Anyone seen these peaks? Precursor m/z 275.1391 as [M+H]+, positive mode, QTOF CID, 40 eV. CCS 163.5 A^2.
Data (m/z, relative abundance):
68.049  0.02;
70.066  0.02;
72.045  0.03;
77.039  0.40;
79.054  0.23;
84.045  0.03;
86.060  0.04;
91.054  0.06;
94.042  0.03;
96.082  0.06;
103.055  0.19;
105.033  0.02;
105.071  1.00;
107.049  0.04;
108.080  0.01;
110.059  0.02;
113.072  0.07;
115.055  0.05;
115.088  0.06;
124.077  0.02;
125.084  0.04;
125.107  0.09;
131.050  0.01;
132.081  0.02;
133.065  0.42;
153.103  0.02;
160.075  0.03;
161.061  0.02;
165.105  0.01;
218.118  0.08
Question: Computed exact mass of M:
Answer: 274.1317
Question: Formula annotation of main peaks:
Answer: 218.118 C13H16NO2+, 133.065 C9H9O+, 125.107 C7H13N2+, 113.072 C5H9N2O+, 105.071 C8H9+, 103.055 C8H7+, 79.054 C6H7+, 77.039 C6H5+
Question: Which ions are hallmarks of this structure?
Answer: 77.039 = phenyl
Question: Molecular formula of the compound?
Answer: C15H18N2O3
Question: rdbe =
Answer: 8
Question: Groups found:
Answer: amide; lactam; benzene ring; piperazine
Question: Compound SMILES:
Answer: CC1CN(C(=O)C2(Oc3ccccc3)CC2)CC(=O)N1
